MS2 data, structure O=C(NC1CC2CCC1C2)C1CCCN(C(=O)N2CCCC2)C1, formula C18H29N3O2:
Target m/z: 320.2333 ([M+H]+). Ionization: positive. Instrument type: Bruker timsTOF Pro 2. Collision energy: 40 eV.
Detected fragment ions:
strong (>30%): 84.081 [C5H10N+] 95.086 [C7H11+] 98.061 [C5H8NO+] 112.077 [C6H10NO+] 155.082 [C7H11N2O2+] 209.130 [C11H17N2O2+] 249.161 [C14H21N2O2+]
medium (5-30%): 111.092 [C6H11N2+] 137.072 [C7H9N2O+] 181.134 [C10H17N2O+] 221.165 [C13H21N2O+]
weak (<5%): 93.070 [C7H9+] 110.061 [C6H8NO+] 124.113 [C8H14N+] 127.087 [C6H11N2O+] 205.171 [C13H21N2+] 208.145 [C11H18N3O+] 320.235 [C18H30N3O2+]
CCS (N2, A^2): 182.3
